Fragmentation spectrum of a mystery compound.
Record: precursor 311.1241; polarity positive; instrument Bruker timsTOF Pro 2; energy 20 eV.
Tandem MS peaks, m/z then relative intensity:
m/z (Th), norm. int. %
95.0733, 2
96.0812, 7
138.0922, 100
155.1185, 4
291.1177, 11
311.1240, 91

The [M+H]+ assignment implies a neutral mass of 311.1241 - 1.0073 = 310.1168 Da.
Mass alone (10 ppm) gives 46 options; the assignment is C12H20F2N2O3S, error +1.8 ppm, RDBE 3.
Proposed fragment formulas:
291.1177 C12H20FN2O3S+, loss of hydrogen fluoride (FH)
155.1185 C8H15N2O+, loss of C4H6F2O2S
96.0812 C6H10N+, loss of C6H11F2NO3S
Proposed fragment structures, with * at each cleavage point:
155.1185 *NC(C)Cc1c(C)noc1C
This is N-[1-(3,5-dimethyl-1,2-oxazol-4-yl)propan-2-yl]-3,3-difluorobutane-1-sulfonamide (C12H20F2N2O3S): Cc1noc(C)c1CC(C)NS(=O)(=O)CCC(C)(F)F
